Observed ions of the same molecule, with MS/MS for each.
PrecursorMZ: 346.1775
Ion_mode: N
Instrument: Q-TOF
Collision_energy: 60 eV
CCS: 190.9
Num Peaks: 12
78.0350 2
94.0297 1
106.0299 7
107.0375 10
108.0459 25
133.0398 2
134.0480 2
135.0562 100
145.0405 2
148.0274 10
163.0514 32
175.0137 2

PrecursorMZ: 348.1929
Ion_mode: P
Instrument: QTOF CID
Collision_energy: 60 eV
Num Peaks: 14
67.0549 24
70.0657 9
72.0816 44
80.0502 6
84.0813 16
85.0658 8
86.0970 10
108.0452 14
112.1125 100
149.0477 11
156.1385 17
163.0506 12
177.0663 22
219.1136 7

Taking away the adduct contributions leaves 347.1848 from 346.1775 as [M-H]-; 347.1856 from 348.1929 as [M+H]+.
formula	C18H25N3O4
fragments	from the [M-H]- precursor, 163.0514 C8H7N2O2-, 148.0274 C7H4N2O2-, 135.0562 C7H7N2O-, 108.0459 C6H6NO-, 107.0375 C6H5NO-
smiles	CC(C)C(NC1CCOCC1)C(=O)Nc1ccc2oc(=O)n(C)c2c1
name	3-methyl-N-(3-methyl-2-oxo-2,3-dihydro-1,3-benzoxazol-5-yl)-2-[(oxan-4-yl)amino]butanamide
